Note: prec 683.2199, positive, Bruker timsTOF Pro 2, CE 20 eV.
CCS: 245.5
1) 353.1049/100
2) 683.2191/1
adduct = [2M+Na]+
neutral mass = 330.1150
formula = C16H18N4O2S
